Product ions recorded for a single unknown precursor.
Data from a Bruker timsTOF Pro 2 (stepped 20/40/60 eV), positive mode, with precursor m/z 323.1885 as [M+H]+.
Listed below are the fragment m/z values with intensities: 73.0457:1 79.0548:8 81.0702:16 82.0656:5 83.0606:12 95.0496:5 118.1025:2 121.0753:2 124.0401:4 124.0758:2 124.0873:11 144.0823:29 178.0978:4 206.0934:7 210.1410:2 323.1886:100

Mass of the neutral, [M+H]+ basis: 323.1885 - 1.0073 = 322.1812 Da
25 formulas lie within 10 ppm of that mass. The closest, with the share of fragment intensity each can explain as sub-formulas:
C9H23FN10S +0.1 ppm, 96%
C17H27N2O2P +0.6 ppm, 91%
C13H24F2N4O3 -1.3 ppm, 94%
C16H23FN4O2 +2.2 ppm, 100%
C14H28FN2O3P -2.9 ppm, 98%
We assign C16H23FN4O2, which fits the MS/MS peaks best (+2.2 ppm; RDBE = 7).
My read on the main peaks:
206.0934 C10H12N3O2+, loss of C6H12FN
144.0823 C7H11FNO+, loss of C9H13N3O
124.0873 C6H10N3+, loss of C10H14FNO2
95.0496 C6H7O+, loss of C10H17FN4O
83.0606 C4H7N2+, loss of C12H17FN2O2
82.0656 C5H8N+, loss of C11H16FN3O2
81.0702 C6H9+, loss of C10H15FN4O2
Fragment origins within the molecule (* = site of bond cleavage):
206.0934 *C(=O)C1CC(=O)N(C)C1c1ccnn1C
144.0823 *C(=O)N1CCC(CF)CC1
124.0873 *C(c1ccnn1C)N(*)C
83.0606 *c1ccnn1C
We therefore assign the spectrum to C(=O)(C1CC(=O)N(C)C1c1ccnn1C)N1CCC(CF)CC1, a compound of formula C16H23FN4O2.
